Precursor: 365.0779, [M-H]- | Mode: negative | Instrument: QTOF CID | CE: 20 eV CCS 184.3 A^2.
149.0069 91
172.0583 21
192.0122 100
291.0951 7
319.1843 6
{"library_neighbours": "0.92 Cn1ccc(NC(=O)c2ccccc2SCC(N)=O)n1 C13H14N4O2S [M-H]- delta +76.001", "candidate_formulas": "C17H16F2N2O3S (+0.6 ppm), C18H20FO3PS (-0.8 ppm), C10H23ClN2O8S (-3.2 ppm), C17H19FN2O2S2 (-5.5 ppm), C14H16Cl2N8 (-6.3 ppm); 149 CHNOPSFCl formulas within 10 ppm", "formula": "C17H16F2N2O3S", "precursor_ion": "C17H15F2N2O3S-", "fragments": "192.0122 C9H6NO2S-; 172.0583 C8H8F2NO-; 149.0069 C8H5OS-", "smiles": "Cc1ccc(NC(=O)c2ccccc2SCC(N)=O)cc1OC(F)F"}
